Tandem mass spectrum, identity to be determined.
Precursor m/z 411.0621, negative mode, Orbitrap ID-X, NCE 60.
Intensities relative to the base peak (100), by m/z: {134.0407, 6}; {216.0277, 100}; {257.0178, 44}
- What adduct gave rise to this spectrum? [M-H]-
- Elemental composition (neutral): C21H14F2N2O3S
- Structure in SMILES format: O=C(Cn1c(=O)n(Cc2ccc(F)cc2)c(=O)c2sccc21)c1ccc(F)cc1
